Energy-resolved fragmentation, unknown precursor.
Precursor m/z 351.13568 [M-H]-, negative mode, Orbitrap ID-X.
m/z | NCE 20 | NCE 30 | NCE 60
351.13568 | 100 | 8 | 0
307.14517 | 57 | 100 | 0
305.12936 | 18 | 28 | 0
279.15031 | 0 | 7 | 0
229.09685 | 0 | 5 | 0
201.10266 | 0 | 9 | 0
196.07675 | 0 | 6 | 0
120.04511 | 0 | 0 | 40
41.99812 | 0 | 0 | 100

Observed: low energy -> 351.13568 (C20H19N2O4-) base peak; high energy -> 41.99812 (CNO-) base peak.
Key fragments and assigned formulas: 307.14517 C19H19N2O2-, 305.12936 C19H17N2O2-, 120.04511 C7H6NO-, 41.99812 CNO-. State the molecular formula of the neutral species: C20H20N2O4. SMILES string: O=C(O)c1cccc(C(=O)Nc2cccc(C(=O)N3CCCCC3)c2)c1.
